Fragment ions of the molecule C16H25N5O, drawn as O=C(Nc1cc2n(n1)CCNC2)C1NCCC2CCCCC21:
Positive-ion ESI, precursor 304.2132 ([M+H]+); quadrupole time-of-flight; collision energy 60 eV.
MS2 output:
data = [
    (138.128, 100),
    (109.102, 81),
    (67.055, 28),
    (139.098, 19),
    (81.070, 18),
    (149.082, 17),
    (96.056, 17),
    (110.072, 15),
    (79.055, 7),
    (107.086, 4),
    (120.056, 4),
    (95.086, 4),
    (93.071, 3),
    (106.040, 3),
    (77.039, 2),
    (124.051, 2),
    (121.101, 2)
]
